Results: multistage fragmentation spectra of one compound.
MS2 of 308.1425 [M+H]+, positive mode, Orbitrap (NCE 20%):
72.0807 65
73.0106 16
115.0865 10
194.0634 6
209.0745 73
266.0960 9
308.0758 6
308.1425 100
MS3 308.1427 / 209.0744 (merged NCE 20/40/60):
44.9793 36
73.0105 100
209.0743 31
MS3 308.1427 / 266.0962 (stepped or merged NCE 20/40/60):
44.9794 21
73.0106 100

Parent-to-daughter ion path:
C15H22N3O2S+, minus C5H9NO gives C10H13N2OS+
C15H22N3O2S+, minus C3H6 gives C12H16N3O2S+
Formula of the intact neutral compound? C15H21N3O2S
Structure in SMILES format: CCCN1CNC(=S)N(c2ccc(C(=O)OCC)cc2)C1
